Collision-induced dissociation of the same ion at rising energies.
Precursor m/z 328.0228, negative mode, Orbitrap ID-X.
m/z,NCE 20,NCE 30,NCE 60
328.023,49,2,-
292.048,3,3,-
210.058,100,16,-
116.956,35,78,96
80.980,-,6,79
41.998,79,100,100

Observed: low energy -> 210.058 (C10H12NO2S-) base peak; high energy -> 41.998 (CNO-) base peak.
Adduct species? [M-H]-. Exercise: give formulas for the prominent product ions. 210.058 C10H12NO2S-, 41.998 CNO-. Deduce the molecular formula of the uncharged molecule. C14H16ClNO2S2. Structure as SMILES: O=C(NCCC(CCO)c1cccs1)c1ccc(Cl)s1.
